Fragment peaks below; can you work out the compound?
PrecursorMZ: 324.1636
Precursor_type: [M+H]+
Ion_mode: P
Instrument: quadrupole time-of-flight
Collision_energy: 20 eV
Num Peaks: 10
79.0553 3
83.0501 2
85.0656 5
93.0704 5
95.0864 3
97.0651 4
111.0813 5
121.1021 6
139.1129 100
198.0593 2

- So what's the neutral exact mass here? 323.1555
- The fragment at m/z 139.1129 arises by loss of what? C8H11NO2S
- Formula: C17H25NO3S
- What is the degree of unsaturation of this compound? 6
- Groups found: sulfone; aniline nitrogen; benzene ring
- In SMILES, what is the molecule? CCS(=O)(=O)c1ccccc1NC(C1CC1)C1CCCCO1
- Identity: N-[cyclopropyl(oxan-2-yl)methyl]-2-(ethanesulfonyl)aniline
